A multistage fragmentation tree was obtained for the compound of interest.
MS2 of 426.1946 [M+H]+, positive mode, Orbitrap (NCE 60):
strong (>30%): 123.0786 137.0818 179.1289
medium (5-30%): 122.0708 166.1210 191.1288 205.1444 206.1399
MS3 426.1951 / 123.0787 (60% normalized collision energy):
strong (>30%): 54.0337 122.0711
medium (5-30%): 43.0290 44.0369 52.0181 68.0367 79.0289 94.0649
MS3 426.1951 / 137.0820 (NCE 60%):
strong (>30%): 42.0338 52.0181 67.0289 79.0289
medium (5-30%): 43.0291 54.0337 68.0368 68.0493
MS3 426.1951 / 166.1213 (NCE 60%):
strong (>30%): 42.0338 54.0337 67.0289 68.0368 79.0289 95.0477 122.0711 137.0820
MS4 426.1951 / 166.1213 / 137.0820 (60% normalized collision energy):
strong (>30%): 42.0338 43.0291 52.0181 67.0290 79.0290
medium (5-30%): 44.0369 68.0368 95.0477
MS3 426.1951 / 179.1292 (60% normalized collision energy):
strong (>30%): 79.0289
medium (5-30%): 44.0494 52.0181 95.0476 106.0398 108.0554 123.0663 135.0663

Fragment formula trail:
C22H28N5O2S+, minus C16H19N2O2S gives C6H9N3+
C22H28N5O2S+, minus C16H19NO2S gives C6H9N4+
C22H28N5O2S+, minus C14H14NO2S gives C8H14N4+, minus C2H5 gives C6H9N4+
C22H28N5O2S+, minus C13H13NO2S gives C9H15N4+
{"formula": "C22H27N5O2S", "smiles": "CCN(CC)c1ccc(N2CCN(S(=O)(=O)c3ccc4ccccc4c3)CC2)nn1"}
